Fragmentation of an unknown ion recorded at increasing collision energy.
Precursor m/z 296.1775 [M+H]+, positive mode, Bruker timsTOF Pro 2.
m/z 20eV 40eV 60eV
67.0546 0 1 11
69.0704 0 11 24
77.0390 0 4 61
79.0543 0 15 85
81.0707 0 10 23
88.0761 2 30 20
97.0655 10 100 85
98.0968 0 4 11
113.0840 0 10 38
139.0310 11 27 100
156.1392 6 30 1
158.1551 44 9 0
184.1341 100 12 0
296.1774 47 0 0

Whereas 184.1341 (C10H18NO2+) is the most intense fragment under gentle conditions, 139.0310 (C6H4FN2O+) prevails under harsh ones.
{"fragments": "184.1341 C10H18NO2+; 158.1551 C9H20NO+; 156.1392 C9H18NO+; 139.0310 C6H4FN2O+; 113.0840 C6H11NO+; 98.0968 C6H12N+; 97.0655 C6H9O+; 88.0761 C4H10NO+", "formula": "C15H22FN3O2", "smiles": "c1nccc(NC(=O)N(CCC)CC2CCCCO2)c1F"}
